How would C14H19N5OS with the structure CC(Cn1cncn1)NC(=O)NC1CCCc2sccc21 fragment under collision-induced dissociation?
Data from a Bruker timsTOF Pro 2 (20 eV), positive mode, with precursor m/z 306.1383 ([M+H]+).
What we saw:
(101.0714; 64)
(127.0981; 4)
(137.0426; 100)
(153.0781; 5)
(170.1043; 10)
(237.1063; 11)
CCS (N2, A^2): 165.2
